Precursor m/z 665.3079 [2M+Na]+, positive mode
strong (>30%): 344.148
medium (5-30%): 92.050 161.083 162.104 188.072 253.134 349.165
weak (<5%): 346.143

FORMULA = C18H19N5O
FRAGMENTS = 344.148 C18H19N5NaO+; 253.134 C16H17N2O+; 92.050 C6H6N+
RDBE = 12
GROUPS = amide; nitrile; benzene ring; pyrrolidine
SMILES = N#CC1(c2ccc(C(=O)N3CCCC3Cn3ccnn3)cc2)CC1
INSTRUMENT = Bruker timsTOF Pro 2
COLLISION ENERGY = 60 eV
CCS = 251.3
